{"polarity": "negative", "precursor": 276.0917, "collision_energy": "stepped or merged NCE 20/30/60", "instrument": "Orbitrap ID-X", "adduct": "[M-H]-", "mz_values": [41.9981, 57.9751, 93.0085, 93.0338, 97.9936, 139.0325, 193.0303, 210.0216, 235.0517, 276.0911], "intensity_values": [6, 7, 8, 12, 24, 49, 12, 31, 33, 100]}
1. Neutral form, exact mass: 277.0997
2. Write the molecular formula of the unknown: C12H15N5OS
3. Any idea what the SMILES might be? Cn1nccc1CNC(=O)c1cnc(NC2CC2)s1
